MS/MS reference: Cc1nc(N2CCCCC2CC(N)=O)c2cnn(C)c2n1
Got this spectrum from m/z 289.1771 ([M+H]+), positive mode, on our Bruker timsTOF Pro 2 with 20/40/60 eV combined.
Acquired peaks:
M/Z = 147.0675; 164.0940; 176.0946; 202.1097; 230.1410; 272.1515; 289.1784
Height = 23; 7; 5; 38; 72; 7; 100
ann = C7H7N4+; C7H10N5+; C8H10N5+; C10H12N5+; C12H16N5+; C14H18N5O+; C14H21N6O+
